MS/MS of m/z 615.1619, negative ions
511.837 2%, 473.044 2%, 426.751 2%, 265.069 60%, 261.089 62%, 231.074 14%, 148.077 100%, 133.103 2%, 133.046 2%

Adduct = [2M-H]-
Formula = C14H16N2O4S
Smiles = CC(=O)N1CSCC1C(=O)NCc1ccc(C(=O)O)cc1
Name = 4-{[(3-acetyl-1,3-thiazolidin-4-yl)formamido]methyl}benzoic acid
Instrument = Bruker timsTOF Pro 2
Collision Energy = 60 eV
Ccs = 239.9
